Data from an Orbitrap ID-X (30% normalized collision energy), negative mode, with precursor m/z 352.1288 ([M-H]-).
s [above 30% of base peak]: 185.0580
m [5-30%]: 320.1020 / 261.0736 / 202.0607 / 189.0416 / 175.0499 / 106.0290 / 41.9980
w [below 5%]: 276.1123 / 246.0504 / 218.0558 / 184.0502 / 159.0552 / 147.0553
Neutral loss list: CH4O (methanol) to 320.1020. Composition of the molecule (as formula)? C19H19N3O4. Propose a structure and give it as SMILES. c1ccc(CC(NC(=O)c2cc(C)nc3onc(C)c23)C(=O)OC)cc1.
